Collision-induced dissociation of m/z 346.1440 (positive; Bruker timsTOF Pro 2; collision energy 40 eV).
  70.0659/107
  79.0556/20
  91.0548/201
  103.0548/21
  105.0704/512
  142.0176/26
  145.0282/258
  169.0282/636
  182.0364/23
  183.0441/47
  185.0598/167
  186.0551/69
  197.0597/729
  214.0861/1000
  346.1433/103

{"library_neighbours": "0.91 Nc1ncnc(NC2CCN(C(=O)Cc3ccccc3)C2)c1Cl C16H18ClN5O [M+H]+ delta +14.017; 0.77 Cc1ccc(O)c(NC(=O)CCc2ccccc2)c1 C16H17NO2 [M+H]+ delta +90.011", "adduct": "[M+H]+", "formula": "C17H20ClN5O", "rdbe": "10", "smiles": "Nc1ncnc(NC2CCN(C(=O)CCc3ccccc3)C2)c1Cl"}
